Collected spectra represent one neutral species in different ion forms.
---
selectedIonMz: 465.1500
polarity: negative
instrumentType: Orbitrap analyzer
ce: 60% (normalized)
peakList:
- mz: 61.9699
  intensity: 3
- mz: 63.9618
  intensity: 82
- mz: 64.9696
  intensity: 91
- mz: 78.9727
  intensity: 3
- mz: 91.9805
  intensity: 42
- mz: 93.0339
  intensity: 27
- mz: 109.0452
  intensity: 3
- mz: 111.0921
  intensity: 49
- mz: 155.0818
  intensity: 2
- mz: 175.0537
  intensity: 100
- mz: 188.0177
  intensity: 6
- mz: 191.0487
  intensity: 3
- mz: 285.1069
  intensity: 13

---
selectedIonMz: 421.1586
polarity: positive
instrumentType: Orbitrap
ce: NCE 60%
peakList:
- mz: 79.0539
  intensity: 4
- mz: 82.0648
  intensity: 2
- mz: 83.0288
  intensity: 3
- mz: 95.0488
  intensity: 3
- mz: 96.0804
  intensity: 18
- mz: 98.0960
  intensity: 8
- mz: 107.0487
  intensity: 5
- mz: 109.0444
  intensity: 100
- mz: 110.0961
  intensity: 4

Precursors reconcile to 420.1518 from 465.1500 as [M+HCOO]-, 420.1513 from 421.1586 as [M+H]+.
1. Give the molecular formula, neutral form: C21H25FN2O4S
2. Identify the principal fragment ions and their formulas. from the [M+HCOO]- precursor, 111.0921 C6H11N2-, 93.0339 C6H5O-, 91.9805 CH2NO2S-, 64.9696 HO2S-, 63.9618 O2S-
3. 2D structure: O=C(COc1ccccc1)N1CCC(CNS(=O)(=O)Cc2cccc(F)c2)CC1
